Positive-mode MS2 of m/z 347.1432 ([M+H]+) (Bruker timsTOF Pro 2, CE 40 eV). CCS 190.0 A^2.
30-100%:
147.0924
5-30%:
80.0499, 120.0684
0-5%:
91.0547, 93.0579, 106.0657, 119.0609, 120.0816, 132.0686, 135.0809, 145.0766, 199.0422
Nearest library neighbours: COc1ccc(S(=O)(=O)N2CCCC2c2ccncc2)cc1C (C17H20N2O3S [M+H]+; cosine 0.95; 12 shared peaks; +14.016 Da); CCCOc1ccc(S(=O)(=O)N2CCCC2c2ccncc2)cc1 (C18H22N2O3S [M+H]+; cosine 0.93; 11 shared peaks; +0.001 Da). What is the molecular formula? C18H22N2O3S. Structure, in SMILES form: C1CC(c2ccncc2)N(S(=O)(=O)c2ccc(OCC)c(C)c2)C1.
